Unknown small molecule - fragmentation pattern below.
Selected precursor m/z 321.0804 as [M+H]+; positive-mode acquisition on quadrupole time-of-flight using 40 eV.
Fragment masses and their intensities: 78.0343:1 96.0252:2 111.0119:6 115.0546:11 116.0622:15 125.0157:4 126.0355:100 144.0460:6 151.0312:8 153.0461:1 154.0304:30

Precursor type [M+H]+; M(neutral) = 321.0804 - 1.0073 = 320.0731 Da.
Formula: C16H14ClFN2O2, +1.1 ppm, RDBE 10 (one of 75 candidates at 10 ppm).
Reading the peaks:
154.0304 C7H5FNO2+, loss of C9H10ClN
151.0312 C9H8Cl+, loss of C7H7FN2O2
126.0355 C6H5FNO+, loss of C10H10ClNO
125.0157 C7H6Cl+, loss of C9H9FN2O2; chlorobenzyl
116.0622 C9H8+, loss of C7H7ClFN2O2
115.0546 C9H7+, loss of C7H8ClFN2O2
Putative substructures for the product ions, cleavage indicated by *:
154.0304 *C(=O)c1ncc(OC)cc1F
151.0312 *CC(C*)c1ccc(Cl)cc1
126.0355 *c1ncc(OC)cc1F
125.0157 *C(*)c1ccc(Cl)cc1
Formula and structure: C16H14ClFN2O2; COc1cnc(C(=O)N2CC(c3ccc(Cl)cc3)C2)c(F)c1
